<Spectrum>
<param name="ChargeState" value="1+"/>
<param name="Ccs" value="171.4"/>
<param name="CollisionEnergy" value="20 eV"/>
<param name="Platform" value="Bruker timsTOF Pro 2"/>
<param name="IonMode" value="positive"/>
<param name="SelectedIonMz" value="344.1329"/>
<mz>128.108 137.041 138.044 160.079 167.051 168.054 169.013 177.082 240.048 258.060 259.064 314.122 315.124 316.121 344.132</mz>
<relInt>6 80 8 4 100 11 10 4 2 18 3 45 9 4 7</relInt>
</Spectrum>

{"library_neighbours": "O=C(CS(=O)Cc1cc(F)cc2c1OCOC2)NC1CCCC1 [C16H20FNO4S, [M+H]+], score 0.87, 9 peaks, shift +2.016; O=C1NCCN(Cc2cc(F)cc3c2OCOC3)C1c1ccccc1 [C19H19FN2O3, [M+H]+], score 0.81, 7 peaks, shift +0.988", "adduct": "[M+H]+", "neutral_mass": "343.1254", "formula": "C16H22FNO4S", "precursor_ion": "C16H23FNO4S+", "fragments": "314.122 C15H21FNO3S+; 167.051 C9H8FO2+; 137.041 C8H6FO+", "smiles": "CC(C(=O)NC(C)(C)C)S(=O)Cc1cc(F)cc2c1OCOC2"}
